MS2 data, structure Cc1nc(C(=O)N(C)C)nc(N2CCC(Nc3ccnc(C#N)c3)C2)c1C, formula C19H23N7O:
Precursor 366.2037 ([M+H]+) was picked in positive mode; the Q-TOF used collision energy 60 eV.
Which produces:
109.0761  100.0 C6H9N2+
265.1195  51.3 C14H13N6+
136.0871  45.6 C7H10N3+
130.0402  42.3 C7H4N3+
208.0743  39.5
103.0291  34.8 C6H3N2+
148.0875  29.0 C8H10N3+
223.0966  26.9
157.0690  23.9
144.0564  23.5 C8H6N3+
132.0560  22.9 C7H6N3+
172.0873  22.9 C10H10N3+
Ion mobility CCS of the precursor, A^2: 191.7
